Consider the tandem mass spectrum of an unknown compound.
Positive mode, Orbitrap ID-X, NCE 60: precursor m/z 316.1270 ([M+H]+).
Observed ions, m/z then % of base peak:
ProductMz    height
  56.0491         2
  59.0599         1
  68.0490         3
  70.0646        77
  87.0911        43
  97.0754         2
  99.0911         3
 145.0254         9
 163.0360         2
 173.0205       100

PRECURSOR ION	C14H17F3N3O2+
FORMULA	C14H16F3N3O2
RDBE	7
SMILES	NC1CCN(C(=O)CNC(=O)c2cccc(C(F)(F)F)c2)C1
